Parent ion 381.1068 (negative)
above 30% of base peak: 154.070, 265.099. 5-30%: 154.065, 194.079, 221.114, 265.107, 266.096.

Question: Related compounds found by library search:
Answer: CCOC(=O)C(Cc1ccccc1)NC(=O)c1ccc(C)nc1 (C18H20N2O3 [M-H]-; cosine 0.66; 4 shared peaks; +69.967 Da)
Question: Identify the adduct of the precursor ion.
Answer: [M+HCOO]-
Question: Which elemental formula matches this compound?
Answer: C17H15F3N2O2
Question: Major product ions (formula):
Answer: 265.099 C16H13N2O2-; 154.065 C11H8N-
Question: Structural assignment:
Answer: C(=O)(c1cncc(-c2ccccc2)c1)N1CCC(O)(C(F)(F)F)C1
Question: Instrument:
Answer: Bruker timsTOF Pro 2
Question: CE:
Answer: 40 eV
Question: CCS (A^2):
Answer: 181.3
